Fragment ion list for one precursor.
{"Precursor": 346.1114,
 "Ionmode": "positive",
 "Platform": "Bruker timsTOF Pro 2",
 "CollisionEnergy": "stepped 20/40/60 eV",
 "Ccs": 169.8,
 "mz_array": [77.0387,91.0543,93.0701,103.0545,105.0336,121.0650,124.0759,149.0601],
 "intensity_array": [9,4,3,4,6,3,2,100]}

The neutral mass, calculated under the [M+H]+ assumption, is 346.1114 - 1.0073 = 345.1041 Da.
Exam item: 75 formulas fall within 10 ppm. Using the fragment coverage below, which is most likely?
C11H19N7O2S2 -0.1 ppm, 100%
C18H19NO4S +1.9 ppm, 100%
C10H15N7O7 +2.4 ppm, 100%
C14H19NO9 -5.4 ppm, 100%
Same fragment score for C18H19NO4S and C10H15N7O7; reported formula C18H19NO4S (error +1.9 ppm, RDBE 10).
Assigned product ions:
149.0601 C9H9O2+, loss of C9H11NO2S
105.0336 C7H5O+, loss of C11H15NO3S
103.0545 C8H7+, loss of C10H13NO4S
93.0701 C7H9+, loss of C11H11NO4S
91.0543 C7H7+, loss of C11H13NO4S; benzyl/tropylium
77.0387 C6H5+, loss of C12H15NO4S; phenyl
Annotation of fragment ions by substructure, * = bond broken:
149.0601 *Cc1cccc2c1OCCO2
105.0336 *c1ccccc1OC
77.0387 *c1ccccc1*
Confirmed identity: 2-{[(2,3-dihydro-1,4-benzodioxin-5-yl)methyl]sulfanyl}-N-(2-methoxyphenyl)acetamide, C18H19NO4S, COc1ccccc1NC(=O)CSCc1cccc2c1OCCO2
